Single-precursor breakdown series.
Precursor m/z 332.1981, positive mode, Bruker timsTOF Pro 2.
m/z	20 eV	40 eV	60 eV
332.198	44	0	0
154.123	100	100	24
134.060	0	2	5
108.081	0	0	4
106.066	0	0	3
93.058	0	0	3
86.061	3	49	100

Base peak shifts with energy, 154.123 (C9H16NO+) first, then 86.061 (C4H8NO+) at the top of the ramp.
- Name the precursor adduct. [M+H]+
- Annotate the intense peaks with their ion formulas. 154.123 C9H16NO+; 86.061 C4H8NO+
- From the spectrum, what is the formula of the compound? C18H25N3O3
- Connectivity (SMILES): Cc1cc(NC(=O)C2COCCN2CC2CCC2)ccc1C(N)=O
